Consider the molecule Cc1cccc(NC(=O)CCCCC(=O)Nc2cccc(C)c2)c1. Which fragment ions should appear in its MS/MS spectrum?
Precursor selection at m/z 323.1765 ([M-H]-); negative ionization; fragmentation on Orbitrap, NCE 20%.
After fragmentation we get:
83.050: 999,
106.066: 54,
216.102: 378,
323.176: 747
